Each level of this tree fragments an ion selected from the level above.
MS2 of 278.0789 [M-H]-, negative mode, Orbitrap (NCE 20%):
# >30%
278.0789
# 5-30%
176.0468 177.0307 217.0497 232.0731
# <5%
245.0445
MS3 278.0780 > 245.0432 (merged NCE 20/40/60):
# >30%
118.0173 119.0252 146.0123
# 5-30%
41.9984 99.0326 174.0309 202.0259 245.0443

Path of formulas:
C12H12N3O5- -(CH5O)-> C11H7N3O4-
1. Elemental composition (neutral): C12H13N3O5
2. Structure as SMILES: Cc1noc2ncc(C(=O)NCC(C)(O)C(=O)O)cc12
